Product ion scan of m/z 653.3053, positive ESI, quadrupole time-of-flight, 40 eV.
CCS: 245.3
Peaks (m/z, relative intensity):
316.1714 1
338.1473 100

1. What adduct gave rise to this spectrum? [2M+Na]+
2. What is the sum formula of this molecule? C17H21N3O3
3. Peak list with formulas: 338.1473 C17H21N3NaO3+
